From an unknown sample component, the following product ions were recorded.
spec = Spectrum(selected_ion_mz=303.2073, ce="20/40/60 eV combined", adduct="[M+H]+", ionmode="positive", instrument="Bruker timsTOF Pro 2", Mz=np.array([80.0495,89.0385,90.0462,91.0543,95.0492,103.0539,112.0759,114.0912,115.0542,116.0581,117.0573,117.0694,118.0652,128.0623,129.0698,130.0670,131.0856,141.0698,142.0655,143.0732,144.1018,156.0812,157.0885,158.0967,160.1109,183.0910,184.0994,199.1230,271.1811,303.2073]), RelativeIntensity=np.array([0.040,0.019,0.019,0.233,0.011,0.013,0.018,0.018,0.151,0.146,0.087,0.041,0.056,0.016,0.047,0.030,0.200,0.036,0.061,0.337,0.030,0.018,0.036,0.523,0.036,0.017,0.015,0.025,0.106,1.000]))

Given [M+H]+, one obtains M = 303.2073 - 1.0073 = 302.2000 Da.
Formula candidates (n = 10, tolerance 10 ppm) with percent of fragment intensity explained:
C15H27FN2O3 -1.8 ppm, 15%
C18H26N2O2 +2.0 ppm, 95%
C8H24F2N8O2 +3.3 ppm, 31%
C11H23FN8O +7.1 ppm, 38%
Fragment-based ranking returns C18H26N2O2; error = +2.0 ppm, RDBE = 7.
Working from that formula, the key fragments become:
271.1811 C17H23N2O+, loss of methanol (CH4O)
158.0967 C11H12N+, loss of C7H15NO2
143.0732 C10H9N+, loss of C8H18NO2
131.0856 C10H11+, loss of C8H16N2O2
117.0573 C8H7N+, loss of C10H20NO2
115.0542 C9H7+, loss of C9H20N2O2
91.0543 C7H7+, loss of C11H20N2O2; benzyl/tropylium
What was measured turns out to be CC(C)(C#N)c1ccccc1CN1CC(OC)CC1COC, i.e. C18H26N2O2.
